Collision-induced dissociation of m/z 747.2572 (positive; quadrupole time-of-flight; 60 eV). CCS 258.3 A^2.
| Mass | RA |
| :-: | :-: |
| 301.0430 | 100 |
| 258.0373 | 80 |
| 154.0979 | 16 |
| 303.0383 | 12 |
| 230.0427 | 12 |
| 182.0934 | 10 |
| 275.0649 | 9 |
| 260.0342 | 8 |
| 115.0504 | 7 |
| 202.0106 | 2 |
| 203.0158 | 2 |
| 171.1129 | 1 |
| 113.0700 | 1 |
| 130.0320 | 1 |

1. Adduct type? [2M+H]+
2. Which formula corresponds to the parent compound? C14H23N5O3S2
3. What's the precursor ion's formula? C28H47N10O6S4+
4. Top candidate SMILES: s1c(SC(C)C(=O)NC(=O)NC(C)(C)C)nnc1N1CCOCC1
